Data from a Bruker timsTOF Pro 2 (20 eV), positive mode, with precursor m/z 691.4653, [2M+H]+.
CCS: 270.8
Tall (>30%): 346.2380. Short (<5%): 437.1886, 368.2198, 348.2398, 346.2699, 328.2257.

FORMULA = C21H31NO3
FRAGMENTS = 346.2380 C21H32NO3+
SMILES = CC(C)c1ccc(CCC(=O)N2CCOCC2C2CCCC2O)cc1
